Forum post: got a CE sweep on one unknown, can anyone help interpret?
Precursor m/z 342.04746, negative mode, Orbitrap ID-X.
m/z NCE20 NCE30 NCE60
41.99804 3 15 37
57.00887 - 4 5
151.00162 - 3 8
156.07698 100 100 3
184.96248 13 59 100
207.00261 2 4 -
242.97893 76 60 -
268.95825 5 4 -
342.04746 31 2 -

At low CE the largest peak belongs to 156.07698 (C6H10N3O2-); by high CE, 184.96248 (C8H3ClFS-) is largest.
Adduct: [M-H]-
Fragments: 184.96248 C8H3ClFS-; 156.07698 C6H10N3O2-; 41.99804 CNO-
Formula: C14H15ClFN3O2S
Smiles: CCCCNC(=O)NNC(=O)c1sc2cc(F)ccc2c1Cl
